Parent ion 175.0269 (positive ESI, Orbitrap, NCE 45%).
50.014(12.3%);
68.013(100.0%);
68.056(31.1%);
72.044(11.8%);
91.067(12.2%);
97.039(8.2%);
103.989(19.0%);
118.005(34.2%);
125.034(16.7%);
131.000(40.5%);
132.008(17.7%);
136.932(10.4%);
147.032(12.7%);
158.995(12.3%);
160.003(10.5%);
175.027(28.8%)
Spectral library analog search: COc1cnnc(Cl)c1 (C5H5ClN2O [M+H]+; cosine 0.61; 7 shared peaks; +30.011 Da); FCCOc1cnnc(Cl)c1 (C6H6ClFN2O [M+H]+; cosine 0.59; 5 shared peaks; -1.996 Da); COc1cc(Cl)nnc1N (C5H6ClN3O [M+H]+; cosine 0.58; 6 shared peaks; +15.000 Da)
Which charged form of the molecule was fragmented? [M+H]+
Possible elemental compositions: C6H7ClN2O2 (+0.1 ppm), C5H7N2O3P (+1.1 ppm)
Predicted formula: C6H7ClN2O2
What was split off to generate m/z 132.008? C2H3O
Rings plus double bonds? 4
Which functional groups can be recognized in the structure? methoxy, aryl chloride
Tentative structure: c1c(Cl)nnc(OC)c1OC
Structure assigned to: 6-CHLORO-3,4-DIMETHOXYPYRIDAZINE
